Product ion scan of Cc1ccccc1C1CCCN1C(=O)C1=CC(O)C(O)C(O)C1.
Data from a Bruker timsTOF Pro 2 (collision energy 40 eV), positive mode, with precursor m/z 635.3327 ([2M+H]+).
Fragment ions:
1) 139.0394 | 2
2) 145.1018 | 2
3) 157.0501 | 3
4) 226.1081 | 6
5) 282.1498 | 3
6) 300.1599 | 14
7) 318.1704 | 100
Ion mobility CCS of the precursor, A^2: 241.1
